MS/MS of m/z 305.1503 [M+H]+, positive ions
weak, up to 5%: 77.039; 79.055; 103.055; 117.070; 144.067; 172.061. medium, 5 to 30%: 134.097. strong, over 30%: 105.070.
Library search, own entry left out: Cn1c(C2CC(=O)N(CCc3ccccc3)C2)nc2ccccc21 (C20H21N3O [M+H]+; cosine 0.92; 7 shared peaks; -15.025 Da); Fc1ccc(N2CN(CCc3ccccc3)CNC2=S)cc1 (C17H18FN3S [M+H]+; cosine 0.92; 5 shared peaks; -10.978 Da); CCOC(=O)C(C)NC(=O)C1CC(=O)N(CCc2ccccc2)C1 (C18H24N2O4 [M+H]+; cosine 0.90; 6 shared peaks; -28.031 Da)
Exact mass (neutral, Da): 304.1423
Formula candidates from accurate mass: C9H20N8O2S (+0.1 ppm), C17H16N6 (-2.0 ppm), C16H20N2O4 (+2.4 ppm), C14H25FN2S2 (-4.3 ppm); 29 CHNOPSFCl formulas within 10 ppm
What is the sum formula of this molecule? C16H20N2O4
What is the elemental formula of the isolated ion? C16H21N2O4+
Groups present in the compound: carboxylic acid; amide; lactam; benzene ring
Structure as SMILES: CN(CC(=O)O)C(=O)C1CC(=O)N(CCc2ccccc2)C1
MS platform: Bruker timsTOF Pro 2
Collision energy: 40 eV
